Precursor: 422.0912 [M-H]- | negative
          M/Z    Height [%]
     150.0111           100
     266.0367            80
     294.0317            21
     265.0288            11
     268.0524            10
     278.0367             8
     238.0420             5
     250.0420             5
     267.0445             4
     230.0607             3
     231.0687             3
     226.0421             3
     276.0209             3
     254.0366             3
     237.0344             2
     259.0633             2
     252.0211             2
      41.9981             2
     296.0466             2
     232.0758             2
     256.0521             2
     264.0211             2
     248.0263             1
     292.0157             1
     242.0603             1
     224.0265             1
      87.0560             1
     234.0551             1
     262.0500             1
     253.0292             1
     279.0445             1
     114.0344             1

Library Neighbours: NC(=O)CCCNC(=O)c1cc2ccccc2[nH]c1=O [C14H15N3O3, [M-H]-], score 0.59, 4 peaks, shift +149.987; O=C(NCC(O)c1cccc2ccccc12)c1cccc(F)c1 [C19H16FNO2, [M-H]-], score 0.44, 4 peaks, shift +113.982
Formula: C22H18ClN3O4
Fragments: 238.0420 C15H9ClN-; 230.0607 C16H8NO-; 150.0111 C8H5ClN-
Diagnostic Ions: 41.9981 = cyanate
Groups: lactam; benzene ring; indole; piperazine; aryl chloride
Smiles: CN1CC(=O)N2C(Cc3cc4c(cc3C2c2c[nH]c3ccc(Cl)cc23)OCO4)C1=O
Instrument: Orbitrap ID-X
Collision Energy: NCE 60
